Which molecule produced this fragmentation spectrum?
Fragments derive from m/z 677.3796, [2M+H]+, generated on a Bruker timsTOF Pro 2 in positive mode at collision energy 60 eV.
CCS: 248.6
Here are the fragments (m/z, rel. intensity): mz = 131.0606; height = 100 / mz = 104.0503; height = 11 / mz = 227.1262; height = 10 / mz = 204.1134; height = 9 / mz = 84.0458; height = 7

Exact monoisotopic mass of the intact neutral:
338.1855
List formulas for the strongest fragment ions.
204.1134 C11H14N3O+, 131.0606 C8H7N2+, 104.0503 C7H6N+, 84.0458 C4H6NO+
Composition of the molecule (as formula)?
C18H22N6O
Proposed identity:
6-(1-ethyl-1H-pyrazol-5-yl)-5-[({pyrazolo[1,5-a]pyridin-3-yl}methyl)amino]piperidin-2-one
Structure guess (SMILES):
CCn1nccc1C1NC(=O)CCC1NCc1cnn2ccccc12
